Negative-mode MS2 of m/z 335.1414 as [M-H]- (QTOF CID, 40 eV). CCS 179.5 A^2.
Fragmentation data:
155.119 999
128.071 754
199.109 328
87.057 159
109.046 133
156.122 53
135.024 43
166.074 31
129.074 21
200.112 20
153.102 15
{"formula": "C17H21FN2O4", "groups": "carboxylic acid; amide; benzene ring; piperidine; aryl fluoride", "smiles": "CN(CC(=O)N1CCCC(C(=O)O)C1)C(=O)Cc1ccccc1F"}
